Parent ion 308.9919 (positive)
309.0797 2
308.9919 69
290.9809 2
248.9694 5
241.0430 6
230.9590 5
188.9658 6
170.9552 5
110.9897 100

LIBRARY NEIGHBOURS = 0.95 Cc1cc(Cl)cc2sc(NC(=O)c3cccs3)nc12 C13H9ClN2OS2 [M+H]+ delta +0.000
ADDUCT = [M+H]+
CANDIDATE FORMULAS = C13H9ClN2OS2 (+0.5 ppm), C5H11Cl2FN6S2 (-0.5 ppm), C7H10F2O7S2 (+3.3 ppm), C11H5N2O7P (+3.9 ppm), C11H5F4O4P (-5.0 ppm); 41 CHNOPSFCl formulas within 5 ppm
FORMULA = C13H9ClN2OS2
FRAGMENTS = 110.9897 C5H3OS+
RDBE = 10
SMILES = Cc1cc2sc(NC(=O)c3cccs3)nc2cc1Cl
INSTRUMENT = Orbitrap ID-X
COLLISION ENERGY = NCE 20%
